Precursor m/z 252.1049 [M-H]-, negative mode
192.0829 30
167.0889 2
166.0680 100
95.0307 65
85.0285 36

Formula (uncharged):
C13H16FNO3
Losses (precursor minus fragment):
C2H4O2 (acetic acid) to 192.0829
Canonical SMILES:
CCc1ccc(F)cc1C(=O)NC(C)CC(=O)O
MS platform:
Bruker timsTOF Pro 2
Which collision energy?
40 eV
CCS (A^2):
160.3
